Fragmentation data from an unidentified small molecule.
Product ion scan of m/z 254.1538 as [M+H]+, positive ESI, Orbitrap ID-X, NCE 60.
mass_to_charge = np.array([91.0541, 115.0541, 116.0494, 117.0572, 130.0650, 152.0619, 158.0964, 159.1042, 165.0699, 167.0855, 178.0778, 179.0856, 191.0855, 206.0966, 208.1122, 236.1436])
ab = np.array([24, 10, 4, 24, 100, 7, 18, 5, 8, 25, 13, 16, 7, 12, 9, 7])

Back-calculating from [M+H]+, 254.1538 - 1.0073 yields a neutral mass of 253.1465 Da.
5 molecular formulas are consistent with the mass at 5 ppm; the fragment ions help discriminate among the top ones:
C17H19NO -0.6 ppm, 94%
C7H17F2N7O +1.0 ppm, 65%
C9H23N3O3S +2.0 ppm, 7%
C12H19F4N +4.6 ppm, 0%
Taking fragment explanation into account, C17H19NO ranks highest (-0.6 ppm; RDBE 9).
Fragment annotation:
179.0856 C14H11+, loss of C3H9NO
178.0778 C14H10+, loss of C3H10NO
167.0855 C13H11+, loss of C4H9NO
158.0964 C11H12N+, loss of C6H8O
130.0650 C9H8N+, loss of C8H12O
117.0572 C8H7N+, loss of C9H13O
91.0541 C7H7+, loss of C10H13NO
Parts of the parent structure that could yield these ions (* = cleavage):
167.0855 *C(*)(c1ccccc1)c1ccccc1
Candidate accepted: C1CCC(C(O)(c2ccccc2)c2ccccc2)N1, C17H19NO.
Why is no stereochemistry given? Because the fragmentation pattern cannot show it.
